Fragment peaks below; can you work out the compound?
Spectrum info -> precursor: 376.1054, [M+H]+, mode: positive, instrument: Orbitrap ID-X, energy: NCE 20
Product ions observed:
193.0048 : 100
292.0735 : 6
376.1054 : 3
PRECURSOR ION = C18H19ClN3O4+
FORMULA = C18H18ClN3O4
GROUPS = amide, methoxy, benzene ring, pyrrolidine, aryl chloride
SMILES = COC1CC(c2nnc(C)o2)N(C(=O)C2=Cc3cc(Cl)ccc3OC2)C1
